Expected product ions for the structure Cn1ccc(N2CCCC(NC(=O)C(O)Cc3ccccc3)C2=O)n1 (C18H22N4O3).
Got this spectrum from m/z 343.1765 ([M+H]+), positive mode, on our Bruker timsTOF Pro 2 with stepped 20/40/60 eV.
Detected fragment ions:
peak_list:
  98.0720: 9.8
  103.0547: 6.9
  108.0564: 10.5
  150.1032: 100.0
  177.1140: 35.4
  178.1020: 11.7
  195.1245: 87.8
  343.1772: 19.2
